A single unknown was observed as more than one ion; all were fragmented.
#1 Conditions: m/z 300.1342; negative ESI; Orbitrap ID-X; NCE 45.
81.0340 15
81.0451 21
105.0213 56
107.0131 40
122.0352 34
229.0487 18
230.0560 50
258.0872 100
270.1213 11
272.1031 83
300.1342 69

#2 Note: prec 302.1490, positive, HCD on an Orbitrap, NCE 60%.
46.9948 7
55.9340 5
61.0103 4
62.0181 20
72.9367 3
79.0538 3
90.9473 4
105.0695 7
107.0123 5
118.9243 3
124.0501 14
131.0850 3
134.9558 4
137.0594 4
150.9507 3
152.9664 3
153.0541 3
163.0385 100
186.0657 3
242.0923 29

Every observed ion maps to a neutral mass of 301.1415 from 300.1342 as [M-H]-; 301.1417 from 302.1490 as [M+H]+.
Assigned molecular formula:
C16H19N3O3
Fragment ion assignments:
from the [M+H]+ precursor, 242.0923 C13H12N3O2+, 163.0385 C9H7O3+, 124.0501 C5H6N3O+, 107.0123 C6H3O2+, 105.0695 C8H9+
Structure, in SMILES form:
Cc1cc(NC(=O)c2ccc3c(c2)OCCO3)n(C(C)C)n1
